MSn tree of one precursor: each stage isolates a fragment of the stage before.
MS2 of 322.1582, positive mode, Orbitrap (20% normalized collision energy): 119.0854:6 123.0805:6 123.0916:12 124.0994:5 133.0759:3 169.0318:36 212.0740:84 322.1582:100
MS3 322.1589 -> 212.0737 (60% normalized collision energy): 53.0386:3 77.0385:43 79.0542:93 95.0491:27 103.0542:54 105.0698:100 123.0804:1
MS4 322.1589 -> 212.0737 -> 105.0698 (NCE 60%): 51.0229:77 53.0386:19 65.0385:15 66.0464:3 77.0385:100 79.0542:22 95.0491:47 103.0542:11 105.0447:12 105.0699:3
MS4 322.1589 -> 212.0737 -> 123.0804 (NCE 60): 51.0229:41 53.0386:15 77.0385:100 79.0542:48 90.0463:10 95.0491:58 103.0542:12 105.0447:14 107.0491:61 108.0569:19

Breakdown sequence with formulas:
C16H24N3O2S+ -(C6H10N2)-> C10H14NO2S+ -(C2H5NO2S)-> C8H9+
Adduct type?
[M+H]+
Anyone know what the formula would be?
C16H23N3O2S
Tentative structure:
Cc1ccc(C)c(S(=O)(=O)N(C)Cc2c(C)nn(C)c2C)c1
Substance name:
N,2,5-trimethyl-N-[(1,3,5-trimethyl-1H-pyrazol-4-yl)methyl]benzenesulfonamide
